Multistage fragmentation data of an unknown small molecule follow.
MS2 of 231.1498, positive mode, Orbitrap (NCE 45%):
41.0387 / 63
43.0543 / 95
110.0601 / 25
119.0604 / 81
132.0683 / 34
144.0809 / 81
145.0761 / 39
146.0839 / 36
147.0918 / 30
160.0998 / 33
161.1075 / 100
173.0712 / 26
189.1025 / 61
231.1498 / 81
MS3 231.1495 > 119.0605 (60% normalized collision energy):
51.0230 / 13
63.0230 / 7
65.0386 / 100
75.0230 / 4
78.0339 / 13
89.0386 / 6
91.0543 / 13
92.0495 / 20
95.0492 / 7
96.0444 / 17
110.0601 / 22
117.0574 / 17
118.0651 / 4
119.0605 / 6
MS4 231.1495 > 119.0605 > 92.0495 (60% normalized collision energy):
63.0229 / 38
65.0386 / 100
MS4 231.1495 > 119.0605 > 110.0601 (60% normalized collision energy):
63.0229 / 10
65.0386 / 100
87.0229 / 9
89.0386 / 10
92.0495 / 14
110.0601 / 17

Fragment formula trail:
C14H19N2O+ -(C7H12O)-> C7H7N2+ -(CHN)-> C6H6N+
Question: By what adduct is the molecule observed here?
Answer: [M+H]+
Question: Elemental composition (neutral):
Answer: C14H18N2O
Question: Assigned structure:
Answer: CC(C)C(=O)c1c(C(C)C)nn2ccccc12
Question: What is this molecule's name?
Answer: ibudilast
